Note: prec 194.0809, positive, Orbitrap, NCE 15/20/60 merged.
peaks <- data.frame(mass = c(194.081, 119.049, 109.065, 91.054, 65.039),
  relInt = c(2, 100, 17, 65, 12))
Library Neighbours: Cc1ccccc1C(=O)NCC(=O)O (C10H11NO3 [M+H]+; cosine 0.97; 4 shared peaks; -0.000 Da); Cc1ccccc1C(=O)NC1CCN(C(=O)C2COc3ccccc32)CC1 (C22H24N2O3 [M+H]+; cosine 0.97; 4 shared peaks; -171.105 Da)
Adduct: [M+H]+
Formula: C10H11NO3
Precursor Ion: C10H12NO3+
Fragments: 119.049 C8H7O+, 91.054 C7H7+
Neutral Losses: C2H5NO2 (glycine) to 119.049
Smiles: Cc1cccc(C(=O)NCC(=O)O)c1
Name: 3-Methylhippuric acid
